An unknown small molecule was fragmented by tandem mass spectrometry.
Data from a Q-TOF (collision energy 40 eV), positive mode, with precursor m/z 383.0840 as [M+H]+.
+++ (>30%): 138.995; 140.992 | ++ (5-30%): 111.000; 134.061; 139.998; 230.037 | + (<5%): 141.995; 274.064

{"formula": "C17H19ClN2O4S", "smiles": "CCOc1ccc(NC(=O)c2ccccc2Cl)cc1S(=O)(=O)N(C)C", "name": "2-chloro-N-[3-(dimethylsulfamoyl)-4-ethoxyphenyl]benzamide"}
